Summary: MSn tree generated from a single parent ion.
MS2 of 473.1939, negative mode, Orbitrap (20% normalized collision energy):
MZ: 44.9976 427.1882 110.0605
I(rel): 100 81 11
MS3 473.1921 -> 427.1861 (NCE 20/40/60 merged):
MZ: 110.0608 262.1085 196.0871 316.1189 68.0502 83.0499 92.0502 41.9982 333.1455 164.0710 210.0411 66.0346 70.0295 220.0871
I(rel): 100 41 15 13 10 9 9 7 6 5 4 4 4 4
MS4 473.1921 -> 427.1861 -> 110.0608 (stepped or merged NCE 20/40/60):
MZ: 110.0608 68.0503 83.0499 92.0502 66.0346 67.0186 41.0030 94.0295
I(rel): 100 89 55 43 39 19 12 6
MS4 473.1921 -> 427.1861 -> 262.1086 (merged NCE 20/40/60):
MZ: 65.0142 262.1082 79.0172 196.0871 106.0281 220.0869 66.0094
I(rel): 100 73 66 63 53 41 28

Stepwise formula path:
C25H25N6O4- -(CH2O2)-> C24H23N6O2- -(C18H15N5O)-> C6H8NO-
C25H25N6O4- -(CH2O2)-> C24H23N6O2- -(C9H11NO2)-> C15H12N5-
Adduct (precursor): [M+HCOO]-
Molecular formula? C24H24N6O2
Elucidated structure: c12nnc(CCC(=O)NCc3ccc(C)o3)n1ccn1nc(-c3ccc(C)c(C)c3)cc21
